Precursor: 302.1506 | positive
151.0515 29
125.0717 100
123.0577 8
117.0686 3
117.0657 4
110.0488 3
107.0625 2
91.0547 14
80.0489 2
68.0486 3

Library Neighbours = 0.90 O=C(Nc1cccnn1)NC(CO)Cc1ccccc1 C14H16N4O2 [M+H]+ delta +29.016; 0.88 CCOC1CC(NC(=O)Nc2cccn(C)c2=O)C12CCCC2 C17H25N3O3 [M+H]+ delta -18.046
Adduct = [M+H]+
Candidate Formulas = C11H22F3N3OS (-0.8 ppm), C16H19N3O3 (+2.3 ppm), C10H24ClN3O5 (+9.5 ppm); 30 CHNOPSFCl formulas within 10 ppm
Formula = C16H19N3O3
Precursor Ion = C16H20N3O3+
Rdbe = 9
Smiles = Cn1cccc(NC(=O)NC(CO)Cc2ccccc2)c1=O
Instrument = Bruker timsTOF Pro 2
Collision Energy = 40 eV
Ccs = 169.2
